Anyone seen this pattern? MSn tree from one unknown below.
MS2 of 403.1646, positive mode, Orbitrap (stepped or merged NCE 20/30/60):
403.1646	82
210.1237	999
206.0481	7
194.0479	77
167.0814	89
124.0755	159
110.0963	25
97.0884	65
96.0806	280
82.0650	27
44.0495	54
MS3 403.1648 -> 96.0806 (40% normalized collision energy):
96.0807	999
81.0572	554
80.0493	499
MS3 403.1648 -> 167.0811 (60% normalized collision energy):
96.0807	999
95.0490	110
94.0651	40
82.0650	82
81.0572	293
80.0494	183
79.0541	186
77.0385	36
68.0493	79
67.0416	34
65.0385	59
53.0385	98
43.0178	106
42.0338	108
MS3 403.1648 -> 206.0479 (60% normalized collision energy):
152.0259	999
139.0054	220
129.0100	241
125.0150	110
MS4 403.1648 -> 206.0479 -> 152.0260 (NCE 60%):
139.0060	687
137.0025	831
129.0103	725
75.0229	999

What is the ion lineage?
C19H24ClN6O2+ -(C13H14ClN5O2)-> C6H10N+
C19H24ClN6O2+ -(C11H13ClN4)-> C8H11N2O2+
C19H24ClN6O2+ -(C9H15N3O2)-> C10H9ClN3+ -(C2H2N2)-> C8H7ClN+
ADDUCT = [M+H]+
FORMULA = C19H23ClN6O2
SMILES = Cn1c(CN2CCC(C3(C)NC(=O)NC3=O)CC2)nnc1-c1ccc(Cl)cc1
